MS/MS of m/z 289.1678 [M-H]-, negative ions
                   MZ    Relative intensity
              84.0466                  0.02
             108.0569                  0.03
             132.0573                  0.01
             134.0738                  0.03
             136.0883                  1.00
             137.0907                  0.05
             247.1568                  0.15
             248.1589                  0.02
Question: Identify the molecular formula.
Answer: C15H22N4O2
Question: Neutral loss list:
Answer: C2H2O (ketene) to 247.1568
Question: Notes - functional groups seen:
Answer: amide; piperidine
Question: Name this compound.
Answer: 1-acetyl-N-[3-(propan-2-yl)pyrazin-2-yl]piperidine-3-carboxamide
Question: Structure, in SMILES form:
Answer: CC(=O)N1CCCC(C(=O)Nc2nccnc2C(C)C)C1
Question: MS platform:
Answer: Bruker timsTOF Pro 2
Question: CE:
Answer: 40 eV
Question: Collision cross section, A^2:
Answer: 173.1
